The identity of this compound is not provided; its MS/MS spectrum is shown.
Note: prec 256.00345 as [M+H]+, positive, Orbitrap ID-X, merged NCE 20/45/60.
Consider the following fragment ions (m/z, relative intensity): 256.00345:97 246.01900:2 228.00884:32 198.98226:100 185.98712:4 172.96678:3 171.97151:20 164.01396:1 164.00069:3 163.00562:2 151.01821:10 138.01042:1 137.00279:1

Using [M+H]+, the arithmetic 256.00345 - 1.0073 gives 254.9962 Da for M.
Even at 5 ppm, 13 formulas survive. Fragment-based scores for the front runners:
C8H3ClFN5O2 +1.0 ppm, 93%
C9H7ClN3O2P -1.0 ppm, 99%
C10H7Cl2N3O -1.7 ppm, 99%
C5H4ClF2N5O3 -3.5 ppm, 97%
Tie-break: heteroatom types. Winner C10H7Cl2N3O (-1.7 ppm, RDBE 8); runner-up C9H7ClN3O2P needs more element kinds.
MS2 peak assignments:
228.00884 C9H8Cl2N3+, loss of carbon monoxide (CO)
198.98226 C8H5Cl2N2+, loss of C2H3NO
185.98712 C8H6Cl2N+, loss of C2H2N2O
171.97151 C7H4Cl2N+, loss of C3H4N2O
151.01821 C8H6ClN+, loss of C2H2ClN2O
Putative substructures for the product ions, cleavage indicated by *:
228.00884 *CN1Cc2c(ccc(Cl)c2Cl)NC1=N*
171.97151 *Cc1c(N*)ccc(Cl)c1Cl
Assigned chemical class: Benzodiazines
Taken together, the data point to anagrelide (C10H7Cl2N3O; O=C1CN2Cc3c(ccc(Cl)c3Cl)NC2=N1).
